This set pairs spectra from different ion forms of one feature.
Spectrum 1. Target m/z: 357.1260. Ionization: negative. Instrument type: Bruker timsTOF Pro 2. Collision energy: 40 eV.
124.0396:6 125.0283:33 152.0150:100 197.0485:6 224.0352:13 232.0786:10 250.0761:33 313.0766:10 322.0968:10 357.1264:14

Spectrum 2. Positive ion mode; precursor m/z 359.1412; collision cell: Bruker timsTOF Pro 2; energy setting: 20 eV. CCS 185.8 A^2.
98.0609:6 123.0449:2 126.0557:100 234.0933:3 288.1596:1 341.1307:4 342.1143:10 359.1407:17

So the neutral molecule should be 358.1333 from 357.1260 as [M-H]-, 358.1339 from 359.1412 as [M+H]+.
Which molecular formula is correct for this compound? C19H19FN2O4. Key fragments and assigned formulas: from the [M+H]+ precursor, 342.1143 C19H17FNO4+; 341.1307 C19H18FN2O3+; 98.0609 C5H8NO+. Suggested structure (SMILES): COc1ccccc1Oc1ccc(NC(=O)C2CCNC(=O)C2)cc1F.
